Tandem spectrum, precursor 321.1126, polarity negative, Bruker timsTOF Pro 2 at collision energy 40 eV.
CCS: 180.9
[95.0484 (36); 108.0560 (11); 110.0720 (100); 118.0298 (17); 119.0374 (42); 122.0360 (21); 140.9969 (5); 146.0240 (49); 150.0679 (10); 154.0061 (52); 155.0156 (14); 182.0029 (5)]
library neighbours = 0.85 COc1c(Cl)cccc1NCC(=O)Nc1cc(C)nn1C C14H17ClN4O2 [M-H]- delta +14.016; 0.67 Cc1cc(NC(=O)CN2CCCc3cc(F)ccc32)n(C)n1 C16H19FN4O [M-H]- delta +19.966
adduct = [M-H]-
formula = C15H19ClN4O2
smiles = CCOc1c(Cl)cccc1NCC(=O)Nc1cc(C)nn1C
